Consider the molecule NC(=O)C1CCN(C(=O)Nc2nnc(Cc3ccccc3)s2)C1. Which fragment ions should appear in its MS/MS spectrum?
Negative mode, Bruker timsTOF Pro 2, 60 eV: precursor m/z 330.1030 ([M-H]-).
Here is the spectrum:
70.031 52
113.072 100
139.053 6
181.073 6
CCS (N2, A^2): 183.7
